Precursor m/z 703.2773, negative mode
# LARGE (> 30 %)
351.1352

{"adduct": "[2M-H]-", "formula": "C20H20N2O4", "fragments": "351.1352 C20H19N2O4-", "instrument": "Bruker timsTOF Pro 2", "collision_energy": "20 eV", "ccs": "246.0"}
